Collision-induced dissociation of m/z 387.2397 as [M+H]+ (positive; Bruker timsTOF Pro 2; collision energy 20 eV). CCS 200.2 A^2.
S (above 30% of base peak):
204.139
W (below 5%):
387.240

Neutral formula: C21H30N4O3
Connectivity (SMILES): COC1CC(c2nnc(C)o2)N(C(=O)c2cccc(NC(C)C(C)C)c2C)C1
